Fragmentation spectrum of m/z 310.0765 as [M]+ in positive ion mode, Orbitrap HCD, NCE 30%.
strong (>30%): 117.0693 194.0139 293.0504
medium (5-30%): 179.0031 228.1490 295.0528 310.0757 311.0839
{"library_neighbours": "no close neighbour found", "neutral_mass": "310.0776", "candidate_formulas": "C15H16FO4P (+0.1 ppm), C9H18N4O4S2 (+0.3 ppm), C17H14N2O2S (-1.8 ppm), C10H19F4O2PS (-2.9 ppm); 33 CHNOPSFCl formulas within 5 ppm", "formula": "C17H14N2O2S", "smiles": "c1(N2CCc3ccccc3C2)nc2cc3c(cc2s1)OCO3"}
